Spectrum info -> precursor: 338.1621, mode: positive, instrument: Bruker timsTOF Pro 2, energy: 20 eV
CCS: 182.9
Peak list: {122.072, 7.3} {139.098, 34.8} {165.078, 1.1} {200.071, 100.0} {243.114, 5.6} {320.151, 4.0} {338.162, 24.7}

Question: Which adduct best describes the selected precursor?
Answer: [M+H]+
Question: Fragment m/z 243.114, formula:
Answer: C14H15N2O2+
Question: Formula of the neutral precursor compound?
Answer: C18H19N5O2
Question: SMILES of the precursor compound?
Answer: COc1cccc(-c2c[nH]cc2C(=O)NCCNc2ncccn2)c1
